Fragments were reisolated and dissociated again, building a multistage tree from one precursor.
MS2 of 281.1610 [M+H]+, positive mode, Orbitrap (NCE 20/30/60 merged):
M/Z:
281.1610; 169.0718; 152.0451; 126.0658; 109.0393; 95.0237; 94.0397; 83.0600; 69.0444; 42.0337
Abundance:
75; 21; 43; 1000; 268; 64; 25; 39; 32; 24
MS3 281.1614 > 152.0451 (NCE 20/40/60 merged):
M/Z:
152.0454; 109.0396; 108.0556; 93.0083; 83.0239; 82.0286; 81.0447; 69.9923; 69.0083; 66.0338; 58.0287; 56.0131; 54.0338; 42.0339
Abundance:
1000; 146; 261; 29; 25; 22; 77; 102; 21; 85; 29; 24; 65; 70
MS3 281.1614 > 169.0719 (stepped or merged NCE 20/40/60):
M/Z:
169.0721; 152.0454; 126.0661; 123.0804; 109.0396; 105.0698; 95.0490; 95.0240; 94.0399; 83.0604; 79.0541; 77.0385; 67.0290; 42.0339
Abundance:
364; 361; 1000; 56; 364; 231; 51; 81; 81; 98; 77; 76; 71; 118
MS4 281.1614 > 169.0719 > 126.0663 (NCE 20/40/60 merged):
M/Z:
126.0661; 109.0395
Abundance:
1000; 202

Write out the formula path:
C13H21N4O3+ -(C7H15NO)-> C6H6N3O2+
C13H21N4O3+ -(C7H12O)-> C6H9N4O2+ -(CHNO)-> C5H8N3O+
{"formula": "C13H20N4O3", "smiles": "COc1nccc(NC(=O)NC2CCOC(C)(C)C2)n1", "name": "1-(2,2-dimethyloxan-4-yl)-3-(2-methoxypyrimidin-4-yl)urea"}
